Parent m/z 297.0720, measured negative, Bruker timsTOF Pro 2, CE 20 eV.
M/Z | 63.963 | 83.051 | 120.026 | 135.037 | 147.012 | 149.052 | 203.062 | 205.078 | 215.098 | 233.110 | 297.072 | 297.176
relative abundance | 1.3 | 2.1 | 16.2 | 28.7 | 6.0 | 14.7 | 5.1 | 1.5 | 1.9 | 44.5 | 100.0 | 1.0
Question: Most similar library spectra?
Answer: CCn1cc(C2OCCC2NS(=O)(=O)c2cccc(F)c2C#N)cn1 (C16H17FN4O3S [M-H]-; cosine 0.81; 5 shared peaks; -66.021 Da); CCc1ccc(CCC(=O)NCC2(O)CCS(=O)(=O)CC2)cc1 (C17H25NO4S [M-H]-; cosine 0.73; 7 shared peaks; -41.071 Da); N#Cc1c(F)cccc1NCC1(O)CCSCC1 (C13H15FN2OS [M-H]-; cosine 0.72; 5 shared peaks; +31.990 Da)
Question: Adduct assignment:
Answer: [M-H]-
Question: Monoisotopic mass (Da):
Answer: 298.0787
Question: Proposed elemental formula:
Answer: C13H15FN2O3S
Question: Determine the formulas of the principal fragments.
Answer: 233.110 C13H14FN2O-, 135.037 C7H4FN2-, 120.026 C7H3FN-
Question: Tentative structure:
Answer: N#Cc1c(F)cccc1NCC1(O)CCS(=O)(=O)CC1
Question: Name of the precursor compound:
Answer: 2-fluoro-6-{[(4-hydroxy-1,1-dioxo-1lambda6-thian-4-yl)methyl]amino}benzonitrile
